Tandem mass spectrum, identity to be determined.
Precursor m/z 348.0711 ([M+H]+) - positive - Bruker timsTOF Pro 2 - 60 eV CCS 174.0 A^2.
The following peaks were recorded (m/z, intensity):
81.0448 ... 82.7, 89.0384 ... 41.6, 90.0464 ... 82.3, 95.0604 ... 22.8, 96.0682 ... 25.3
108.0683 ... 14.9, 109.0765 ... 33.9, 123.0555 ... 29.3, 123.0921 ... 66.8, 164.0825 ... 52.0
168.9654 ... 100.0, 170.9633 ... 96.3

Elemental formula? C16H18BrN3O
Functional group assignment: amide; benzene ring; pyrazole; aryl bromide
Assigned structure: Cc1cc(C(=O)N(Cc2cccc(Br)c2)C2CC2)n(C)n1
